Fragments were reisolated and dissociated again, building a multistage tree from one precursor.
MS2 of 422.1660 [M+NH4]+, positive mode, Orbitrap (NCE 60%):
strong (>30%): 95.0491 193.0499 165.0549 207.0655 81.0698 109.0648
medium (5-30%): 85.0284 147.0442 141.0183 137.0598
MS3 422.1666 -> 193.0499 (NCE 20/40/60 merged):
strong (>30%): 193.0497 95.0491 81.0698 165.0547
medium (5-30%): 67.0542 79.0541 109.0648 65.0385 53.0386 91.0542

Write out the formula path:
C17H28NO11+ -(C7H19NO7)-> C10H9O4+
Q: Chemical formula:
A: C17H24O11
Q: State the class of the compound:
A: Prenol lipids / Terpene glycosides
Q: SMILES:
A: O1C=C(C(=O)OC)C2(O)C(=O)CC(C)C2C1OC1OC(CO)C(O)C(O)C1O
Q: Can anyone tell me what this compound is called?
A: Hastatoside
